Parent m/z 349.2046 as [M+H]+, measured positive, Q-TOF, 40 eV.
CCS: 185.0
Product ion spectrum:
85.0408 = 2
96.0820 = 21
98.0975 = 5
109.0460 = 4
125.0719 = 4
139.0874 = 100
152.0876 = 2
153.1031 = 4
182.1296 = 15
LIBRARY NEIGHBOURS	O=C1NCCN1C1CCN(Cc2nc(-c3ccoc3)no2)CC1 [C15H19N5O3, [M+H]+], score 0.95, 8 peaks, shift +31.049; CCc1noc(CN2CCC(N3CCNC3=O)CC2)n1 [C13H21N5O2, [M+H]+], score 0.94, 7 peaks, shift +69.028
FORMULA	C18H25FN4O2
FRAGMENTS	109.0460 C7H6F+, 98.0975 C6H12N+, 96.0820 C6H10N+
DIAGNOSTIC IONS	109.0460 = fluorobenzyl
RDBE	8
GROUPS	amide; tertiary amine; urea; benzene ring; piperidine; aryl fluoride
SMILES	CN(Cc1cccc(F)c1)C(=O)CN1CCC(N2CCNC2=O)CC1
